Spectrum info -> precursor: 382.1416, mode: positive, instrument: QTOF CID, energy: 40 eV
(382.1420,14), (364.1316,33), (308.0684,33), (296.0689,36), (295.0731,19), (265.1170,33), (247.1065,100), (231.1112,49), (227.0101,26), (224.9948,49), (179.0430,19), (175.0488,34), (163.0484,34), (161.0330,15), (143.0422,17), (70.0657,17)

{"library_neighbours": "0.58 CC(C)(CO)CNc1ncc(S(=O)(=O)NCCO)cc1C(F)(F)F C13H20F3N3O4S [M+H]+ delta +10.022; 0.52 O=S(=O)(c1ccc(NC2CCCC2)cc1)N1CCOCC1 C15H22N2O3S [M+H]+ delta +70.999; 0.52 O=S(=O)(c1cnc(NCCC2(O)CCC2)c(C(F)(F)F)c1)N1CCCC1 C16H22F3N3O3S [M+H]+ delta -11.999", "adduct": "[M+H]+", "neutral_mass": "381.1334", "formula": "C15H22F3N3O3S", "precursor_ion": "C15H23F3N3O3S+", "smiles": "CC(C)(CO)CNc1ncc(S(=O)(=O)N2CCCC2)cc1C(F)(F)F"}
